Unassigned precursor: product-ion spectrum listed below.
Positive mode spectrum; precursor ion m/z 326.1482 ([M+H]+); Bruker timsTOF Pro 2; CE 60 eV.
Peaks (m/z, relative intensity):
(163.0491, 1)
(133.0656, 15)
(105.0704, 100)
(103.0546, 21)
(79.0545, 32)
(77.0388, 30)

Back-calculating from [M+H]+, 326.1482 - 1.0073 yields a neutral mass of 325.1409 Da.
10 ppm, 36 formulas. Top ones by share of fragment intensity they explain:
C16H18F3N3O +2.2 ppm, 100%
C14H15N9O +3.0 ppm, 100%
C14H23N5S2 +4.4 ppm, 100%
C18H19N3O3 -5.3 ppm, 100%
C13H19N5O5 +7.1 ppm, 100%
Both C16H18F3N3O and C14H15N9O account for the product ions equally. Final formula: C16H18F3N3O (+2.2 ppm, RDBE 8).
Can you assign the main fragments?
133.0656 C9H9O+, loss of C7H10F3N3
105.0704 C8H9+, loss of C8H10F3N3O
103.0546 C8H7+, loss of C8H12F3N3O
77.0388 C6H5+, loss of C10H14F3N3O; phenyl
Substructures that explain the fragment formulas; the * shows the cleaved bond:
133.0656 *C(=O)c1cccc(C)c1C
105.0704 *c1cccc(C)c1C
103.0546 *c1cccc(C)c1C
Conclusion: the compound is Cc1cccc(C(=O)N(C)Cc2nccn2CC(F)(F)F)c1C, formula C16H18F3N3O.
